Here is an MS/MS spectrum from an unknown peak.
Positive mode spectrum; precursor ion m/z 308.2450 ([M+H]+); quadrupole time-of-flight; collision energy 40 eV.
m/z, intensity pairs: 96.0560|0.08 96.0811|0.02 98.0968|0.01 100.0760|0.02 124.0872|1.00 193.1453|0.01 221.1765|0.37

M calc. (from [M+H]+): 308.2450 - 1.0073 = 307.2377 Da
Tolerance 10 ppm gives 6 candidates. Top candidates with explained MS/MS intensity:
C16H29N5O +1.7 ppm, 100%
C13H30FN5O2 -2.1 ppm, 2%
C14H34N3O2P -3.7 ppm, 27%
C15H34ClN3O -4.3 ppm, 25%
C15H33NO5 +6.0 ppm, 25%
The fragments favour C16H29N5O (+1.7 ppm; RDBE 5).
Interpreting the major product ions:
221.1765 C12H21N4+, loss of morpholine (C4H9NO)
124.0872 C6H10N3+, loss of C10H20N2O
96.0560 C4H6N3+, loss of C12H24N2O
It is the C16H29N5O compound drawn as CCn1nc(C)c(CN2CCCC(N3CCOCC3)CC2)n1.
